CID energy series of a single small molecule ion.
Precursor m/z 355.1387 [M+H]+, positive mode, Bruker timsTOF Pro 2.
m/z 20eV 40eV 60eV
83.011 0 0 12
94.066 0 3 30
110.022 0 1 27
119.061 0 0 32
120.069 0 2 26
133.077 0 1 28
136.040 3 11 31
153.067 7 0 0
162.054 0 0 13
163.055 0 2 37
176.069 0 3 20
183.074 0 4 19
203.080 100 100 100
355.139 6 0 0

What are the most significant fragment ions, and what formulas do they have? 203.080 C9H10F3N2+; 176.069 C8H9F3N+; 162.054 C7H7F3N+; 136.040 C7H6NO2+; 120.069 C7H8N2+; 83.011 C2H2F3+. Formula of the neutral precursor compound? C16H17F3N4O2. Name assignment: 2-methoxy-N-[2-(2,2,2-trifluoroethyl)-4,5,6,7-tetrahydro-2H-indazol-7-yl]pyridine-3-carboxamide. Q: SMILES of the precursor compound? COc1ncccc1C(=O)NC1CCCc2cn(CC(F)(F)F)nc21.
